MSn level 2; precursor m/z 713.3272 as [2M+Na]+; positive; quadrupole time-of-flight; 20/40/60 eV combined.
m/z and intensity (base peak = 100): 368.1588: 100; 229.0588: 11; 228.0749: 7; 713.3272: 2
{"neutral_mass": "345.1689", "precursor_ion": "C36H46N6NaO8+", "fragments": "368.1588 C18H23N3NaO4+; 228.0749 C10H11N3NaO2+", "formula": "C18H23N3O4", "rdbe": "9", "groups": "carboxylic acid; amide; benzene ring; imidazole", "smiles": "Cn1c(=O)n(CC(=O)NC2(C)CCCCC2C(=O)O)c2ccccc21"}
